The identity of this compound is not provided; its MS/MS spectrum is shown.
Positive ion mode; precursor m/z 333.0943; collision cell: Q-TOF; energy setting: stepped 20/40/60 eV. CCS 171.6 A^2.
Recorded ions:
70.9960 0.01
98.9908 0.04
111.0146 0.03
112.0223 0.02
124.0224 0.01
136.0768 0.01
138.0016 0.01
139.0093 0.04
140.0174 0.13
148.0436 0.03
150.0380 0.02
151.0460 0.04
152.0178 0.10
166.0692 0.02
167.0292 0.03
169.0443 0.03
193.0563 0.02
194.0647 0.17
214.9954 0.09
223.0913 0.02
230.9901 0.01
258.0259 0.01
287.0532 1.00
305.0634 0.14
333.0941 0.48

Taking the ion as [M+H]+, the neutral mass is 333.0943 - 1.0073 = 332.0870 Da.
Neutral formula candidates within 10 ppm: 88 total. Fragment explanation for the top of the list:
C12H18FN4O2PS -0.6 ppm, 99%
C11H14F2N6O2S +1.0 ppm, 99%
C13H18ClFN4OS -1.1 ppm, 94%
C13H20N2O4S2 +1.7 ppm, 100%
C16H17ClN4S +2.3 ppm, 94%
best_formula=C13H20N2O4S2 ppm_error=+1.7 rdbe=5
Main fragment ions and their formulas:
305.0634 C11H17N2O4S2+, loss of ethylene (C2H4)
287.0532 C11H15N2O3S2+, loss of ethanol (C2H6O)
214.9954 C7H7N2O2S2+, loss of C6H14O2
169.0443 C7H9N2OS+, loss of C6H12O3S
152.0178 C7H6NOS+, loss of C6H15NO3S
151.0460 C8H9NS+, loss of C5H12NO4S
140.0174 C6H6NOS+, loss of C7H15NO3S
139.0093 C6H5NOS+, loss of C7H16NO3S
98.9908 C4H3OS+, loss of C9H18N2O3S
Suggested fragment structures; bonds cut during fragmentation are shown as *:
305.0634 *OC(=O)c1nc(CCNS(=O)(=O)C2(C)CC2)sc1C
287.0532 *C(=O)c1nc(CCNS(=O)(=O)C2(C)CC2)sc1C
169.0443 *NCCc1nc(C(*)=O)c(C)s1
152.0178 *CCc1nc(C(*)=O)c(C)s1
Match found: C13H20N2O4S2 / CCOC(=O)c1nc(CCNS(=O)(=O)C2(C)CC2)sc1C
